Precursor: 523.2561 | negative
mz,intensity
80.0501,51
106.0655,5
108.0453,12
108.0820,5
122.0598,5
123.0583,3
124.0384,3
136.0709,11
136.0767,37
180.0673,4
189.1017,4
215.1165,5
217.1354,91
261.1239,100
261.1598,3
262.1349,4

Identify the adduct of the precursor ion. [2M-H]-. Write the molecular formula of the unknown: C14H18N2O3. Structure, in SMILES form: c1ccc(C(=O)N2CCC3(CC2)CC3C(=O)O)n1C. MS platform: Bruker timsTOF Pro 2. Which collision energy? 60 eV. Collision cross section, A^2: 227.5.
